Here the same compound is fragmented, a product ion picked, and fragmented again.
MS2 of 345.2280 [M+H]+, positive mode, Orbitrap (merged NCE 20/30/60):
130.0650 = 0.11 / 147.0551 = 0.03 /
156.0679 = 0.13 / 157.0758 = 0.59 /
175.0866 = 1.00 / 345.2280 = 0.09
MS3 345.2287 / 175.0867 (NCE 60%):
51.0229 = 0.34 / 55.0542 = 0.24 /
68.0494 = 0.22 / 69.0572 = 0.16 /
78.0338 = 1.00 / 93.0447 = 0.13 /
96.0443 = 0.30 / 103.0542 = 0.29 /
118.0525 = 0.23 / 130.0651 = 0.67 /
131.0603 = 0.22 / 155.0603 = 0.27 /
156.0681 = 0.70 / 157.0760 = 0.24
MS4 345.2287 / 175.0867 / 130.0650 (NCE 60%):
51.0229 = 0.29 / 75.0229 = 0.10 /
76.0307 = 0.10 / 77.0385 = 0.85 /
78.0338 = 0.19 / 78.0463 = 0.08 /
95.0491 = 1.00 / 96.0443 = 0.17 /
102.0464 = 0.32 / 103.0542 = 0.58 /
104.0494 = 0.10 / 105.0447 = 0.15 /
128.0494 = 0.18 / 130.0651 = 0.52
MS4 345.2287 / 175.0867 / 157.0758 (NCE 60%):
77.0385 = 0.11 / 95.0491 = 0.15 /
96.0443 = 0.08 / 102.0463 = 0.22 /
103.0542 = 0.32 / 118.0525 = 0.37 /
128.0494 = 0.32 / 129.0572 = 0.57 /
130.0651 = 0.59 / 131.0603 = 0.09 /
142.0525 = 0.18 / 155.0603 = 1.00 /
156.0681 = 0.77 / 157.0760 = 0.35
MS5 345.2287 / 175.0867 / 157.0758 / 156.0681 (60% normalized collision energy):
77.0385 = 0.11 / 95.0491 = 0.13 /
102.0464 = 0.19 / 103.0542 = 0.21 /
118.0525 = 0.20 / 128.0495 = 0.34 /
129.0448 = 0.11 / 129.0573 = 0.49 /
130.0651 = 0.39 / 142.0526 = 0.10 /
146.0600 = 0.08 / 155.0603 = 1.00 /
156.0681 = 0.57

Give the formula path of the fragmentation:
C19H29N4O2+, minus C9H18N2O gives C10H11N2O+, minus CH3NO gives C9H8N+
C19H29N4O2+, minus C9H18N2O gives C10H11N2O+, minus H2O gives C10H9N2+, minus H gives C10H8N2+
1. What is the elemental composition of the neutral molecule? C19H28N4O2
2. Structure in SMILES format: CC(C)C(=O)NC1CCCN(C(=O)c2cccnc2N2CCCC2)C1
